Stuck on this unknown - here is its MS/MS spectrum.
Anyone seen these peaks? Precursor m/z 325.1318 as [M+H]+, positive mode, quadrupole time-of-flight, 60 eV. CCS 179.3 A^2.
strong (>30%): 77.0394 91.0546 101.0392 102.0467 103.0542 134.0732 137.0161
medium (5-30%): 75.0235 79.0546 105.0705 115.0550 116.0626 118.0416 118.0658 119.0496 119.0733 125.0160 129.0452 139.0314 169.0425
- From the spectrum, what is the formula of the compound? C16H21ClN2O3
- SMILES: COCC(NC(=O)NC1C=CC(CO)C1)c1ccc(Cl)cc1
- Library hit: 1-[1-(4-chlorophenyl)-2-methoxyethyl]-3-[(1S,4R)-4-(hydroxymethyl)cyclopent-2-en-1-yl]urea
